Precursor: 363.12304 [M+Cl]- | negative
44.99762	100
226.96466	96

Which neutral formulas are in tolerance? C17H20N4O3 (+0.3 ppm), C13H24F3N2O2P (+2.7 ppm), C15H25N2O4P (-4.7 ppm); 23 CHNOPSFCl formulas within 5 ppm
Formula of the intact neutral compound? C17H20N4O3
Give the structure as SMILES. COc1ccc(OC)c2c1cc(C(=O)NCCn1ccnc1)n2C
MS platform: Orbitrap ID-X
Collision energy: NCE 20
